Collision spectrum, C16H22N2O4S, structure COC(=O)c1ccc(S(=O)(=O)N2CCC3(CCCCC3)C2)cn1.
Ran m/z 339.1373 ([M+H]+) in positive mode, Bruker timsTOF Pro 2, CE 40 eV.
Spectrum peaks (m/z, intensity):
>30%: 138.1286 [C9H16N+]	202.0902 [C9H16NO2S+]. 5-30%: 106.0294 [C6H4NO+]	109.1019 [C8H13+]	231.1492. <5%: 107.0862 [C8H11+]	215.1547	279.1161 [C14H19N2O2S+].
